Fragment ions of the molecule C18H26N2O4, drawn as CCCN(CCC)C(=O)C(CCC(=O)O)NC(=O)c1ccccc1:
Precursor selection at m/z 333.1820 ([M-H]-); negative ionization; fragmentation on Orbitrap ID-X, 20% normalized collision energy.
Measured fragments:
peak_mz = { 333.1807,232.0605,121.0290,261.1597,120.0450,188.0709,71.0134,289.1907,160.0396,170.0604,168.1385 };
abundance = { 100.0,35.2,28.6,13.9,12.1,9.6,7.6,6.0,4.1,3.7,2.4 };
annotation = ["C18H25N2O4-","C12H10NO4-","","C15H21N2O2-","C7H6NO-","C11H10NO2-","C3H3O2-","C17H25N2O2-","C9H6NO2-","C11H8NO-","C10H18NO-"]
